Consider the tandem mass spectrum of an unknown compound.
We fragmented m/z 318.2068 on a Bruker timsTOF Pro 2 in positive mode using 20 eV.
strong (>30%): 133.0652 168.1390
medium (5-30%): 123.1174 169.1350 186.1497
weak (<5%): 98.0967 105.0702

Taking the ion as [M+H]+, the neutral mass is 318.2068 - 1.0073 = 317.1995 Da.
10 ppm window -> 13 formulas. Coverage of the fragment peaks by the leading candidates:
C19H27NO3 +1.4 ppm, 92%
C13H28N5O2P +4.6 ppm, 74%
C15H23N7O +9.8 ppm, 89%
The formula C19H27NO3 best accounts for the observed fragments, at +1.4 ppm and RDBE 7.
Fragments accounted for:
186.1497 C10H20NO2+, loss of C9H8O
168.1390 C10H18NO+, loss of C9H10O2
133.0652 C9H9O+, loss of C10H19NO2
123.1174 C9H15+, loss of C10H13NO3
105.0702 C8H9+, loss of C11H19NO3
98.0967 C6H12N+, loss of C13H16O3
Answer: C19H27NO3, c1cccc2c1C(NC(=O)C(C)(C)C1CCC(O)CC1)C(C)O2
